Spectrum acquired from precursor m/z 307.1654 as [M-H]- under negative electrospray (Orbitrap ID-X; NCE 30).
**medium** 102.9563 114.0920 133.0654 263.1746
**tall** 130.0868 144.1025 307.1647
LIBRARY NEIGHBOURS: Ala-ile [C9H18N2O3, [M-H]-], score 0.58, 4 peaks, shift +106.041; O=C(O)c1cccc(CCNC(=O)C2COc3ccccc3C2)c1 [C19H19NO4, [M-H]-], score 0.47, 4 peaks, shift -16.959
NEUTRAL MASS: 308.1736
FORMULA: C16H24N2O4
FRAGMENTS: 263.1746 C15H23N2O2-; 144.1025 C7H14NO2-; 133.0654 C9H9O-; 130.0868 C6H12NO2-; 114.0920 C6H12NO-
SMILES: CC(C)CC(NC(=O)C(O)C(N)Cc1ccccc1)C(=O)O
NAME: Bestatin
MAIN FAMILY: Streptomycetaceae
